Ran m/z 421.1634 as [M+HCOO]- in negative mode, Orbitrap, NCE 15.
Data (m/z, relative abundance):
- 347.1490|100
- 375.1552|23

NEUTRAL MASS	376.1648
PRECURSOR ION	C21H21N6O4-
FORMULA	C20H20N6O2
RDBE	14
GROUPS	amide, methoxy, benzene ring, indole
NAME	4-(1H-indol-3-yl)-N-[4-methoxy-3-(1H-tetrazol-1-yl)phenyl]butanamide
SMILES	COc1ccc(NC(=O)CCCc2c[nH]c3ccccc23)cc1-n1cnnn1
